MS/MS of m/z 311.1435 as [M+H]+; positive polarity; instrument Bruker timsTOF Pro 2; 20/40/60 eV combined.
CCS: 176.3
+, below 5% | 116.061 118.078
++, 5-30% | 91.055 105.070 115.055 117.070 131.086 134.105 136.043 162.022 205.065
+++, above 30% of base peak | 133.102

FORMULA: C15H22N2O3S
SMILES: Cc1ccc(C)c(C(C)NC(=O)N2CCS(=O)(=O)CC2)c1
NAME: N-[1-(2,5-dimethylphenyl)ethyl]-1,1-dioxo-1lambda6-thiomorpholine-4-carboxamide
